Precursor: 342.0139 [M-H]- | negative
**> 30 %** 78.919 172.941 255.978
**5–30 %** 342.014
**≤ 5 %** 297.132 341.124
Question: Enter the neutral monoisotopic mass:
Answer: 343.0219
Question: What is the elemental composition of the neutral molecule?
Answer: C14H15BrFNO3
Question: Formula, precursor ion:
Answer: C14H14BrFNO3-
Question: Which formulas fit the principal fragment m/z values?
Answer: 255.978 C10H8BrFNO-, 172.941 C6H3BrF-, 78.919 Br-
Question: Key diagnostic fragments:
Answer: 78.919 = bromide
Question: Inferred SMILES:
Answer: CC(CN(C(=O)c1cc(Br)ccc1F)C1CC1)C(=O)O
Question: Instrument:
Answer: Bruker timsTOF Pro 2
Question: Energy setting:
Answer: 20/40/60 eV combined
Question: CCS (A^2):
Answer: 178.2
